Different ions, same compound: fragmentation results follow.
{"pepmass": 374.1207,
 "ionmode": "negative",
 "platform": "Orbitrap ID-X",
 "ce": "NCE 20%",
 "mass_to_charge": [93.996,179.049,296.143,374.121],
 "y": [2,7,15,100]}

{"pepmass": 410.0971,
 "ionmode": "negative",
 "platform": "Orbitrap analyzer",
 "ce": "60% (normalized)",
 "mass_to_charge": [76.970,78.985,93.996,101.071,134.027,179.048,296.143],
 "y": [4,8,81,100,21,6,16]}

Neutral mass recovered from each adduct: 375.1280 from 374.1207 as [M-H]-; 375.1277 from 410.0971 as [M+Cl]-.
formula: C15H25N3O4S2
fragments: from the [M-H]- precursor, 296.143 C14H22N3O2S-, 179.049 C5H11N2O3S-
smiles: c1ccsc1C(CNC(=O)C(C)(C)NS(C)(=O)=O)N1CCOCC1
